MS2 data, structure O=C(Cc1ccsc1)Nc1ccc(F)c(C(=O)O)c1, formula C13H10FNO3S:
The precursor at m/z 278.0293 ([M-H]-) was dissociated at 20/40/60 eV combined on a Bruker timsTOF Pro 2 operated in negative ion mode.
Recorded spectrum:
Mass               relative abundance
=====================================
234.0375           100
214.0300           59
110.0427           21
136.0188           13
120.9927           3
CCS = 169.1
